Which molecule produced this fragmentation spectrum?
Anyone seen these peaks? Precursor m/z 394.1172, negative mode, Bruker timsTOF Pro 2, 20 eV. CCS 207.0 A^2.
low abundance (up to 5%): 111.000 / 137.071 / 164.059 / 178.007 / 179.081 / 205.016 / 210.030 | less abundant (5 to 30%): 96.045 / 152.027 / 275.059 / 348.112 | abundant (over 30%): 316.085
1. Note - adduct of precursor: [M+HCOO]-
2. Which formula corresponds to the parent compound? C17H20ClN3O3
3. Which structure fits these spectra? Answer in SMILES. COCC(NC(=O)Nc1c(C)noc1C1CC1)c1ccc(Cl)cc1
